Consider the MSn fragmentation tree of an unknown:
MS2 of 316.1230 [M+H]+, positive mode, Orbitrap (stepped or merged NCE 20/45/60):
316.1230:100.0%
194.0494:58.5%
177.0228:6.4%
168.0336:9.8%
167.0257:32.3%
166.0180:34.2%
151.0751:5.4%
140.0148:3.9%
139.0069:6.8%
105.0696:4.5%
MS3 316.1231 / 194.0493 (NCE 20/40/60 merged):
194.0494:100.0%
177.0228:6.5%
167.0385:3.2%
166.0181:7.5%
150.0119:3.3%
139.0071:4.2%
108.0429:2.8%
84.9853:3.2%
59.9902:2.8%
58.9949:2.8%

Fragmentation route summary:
C15H18N5OS+, minus C8H10O gives C7H8N5S+
1. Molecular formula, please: C15H17N5OS
2. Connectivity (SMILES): Cc1ccc(OCCSc2nc3ncnc(N)c3[nH]2)cc1C
